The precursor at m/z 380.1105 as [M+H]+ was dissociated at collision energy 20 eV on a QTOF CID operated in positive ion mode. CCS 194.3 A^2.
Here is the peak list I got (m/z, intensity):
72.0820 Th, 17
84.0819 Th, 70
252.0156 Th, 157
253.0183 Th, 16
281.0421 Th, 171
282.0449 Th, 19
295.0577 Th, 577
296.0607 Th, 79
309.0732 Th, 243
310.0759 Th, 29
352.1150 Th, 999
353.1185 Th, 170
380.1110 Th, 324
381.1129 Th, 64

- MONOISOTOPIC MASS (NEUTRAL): 379.1024
- Any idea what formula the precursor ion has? C17H22N3O3S2+
- Peak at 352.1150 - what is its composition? C16H22N3O2S2+
- Molecular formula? C17H21N3O3S2
- Count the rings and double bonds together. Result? 9
- Elucidated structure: CC1C(=O)NCCCN1Cc1csc(-c2ccc(S(C)(=O)=O)cc2)n1
- Proposed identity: 4-{[2-(4-methanesulfonylphenyl)-1,3-thiazol-4-yl]methyl}-3-methyl-1,4-diazepan-2-one
